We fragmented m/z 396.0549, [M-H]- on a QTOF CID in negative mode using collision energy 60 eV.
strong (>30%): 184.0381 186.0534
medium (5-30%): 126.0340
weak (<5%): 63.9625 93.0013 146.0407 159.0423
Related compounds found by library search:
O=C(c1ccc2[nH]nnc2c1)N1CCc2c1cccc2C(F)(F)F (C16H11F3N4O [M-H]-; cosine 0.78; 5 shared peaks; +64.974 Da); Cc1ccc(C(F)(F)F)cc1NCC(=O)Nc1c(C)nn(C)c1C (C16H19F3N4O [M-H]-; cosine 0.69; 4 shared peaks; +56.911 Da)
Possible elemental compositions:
C10H11ClF3N9O3 (-0.9 ppm), C15H18F3NO4S2 (-1.9 ppm), C13H19Cl2FN5O2P (-4.0 ppm), C12H17Cl2F4N3O3 (+9.7 ppm); 192 CHNOPSFCl formulas within 10 ppm
Which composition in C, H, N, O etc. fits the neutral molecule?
C15H18F3NO4S2
Loss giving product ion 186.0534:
C6H10O4S2
Rings/DBs:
6
Annotation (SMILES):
O=S1(=O)CCCC(CS(=O)(=O)N2CCc3c2cccc3C(F)(F)F)C1
Compound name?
3-({[4-(trifluoromethyl)-2,3-dihydro-1H-indol-1-yl]sulfonyl}methyl)-1lambda6-thiane-1,1-dione
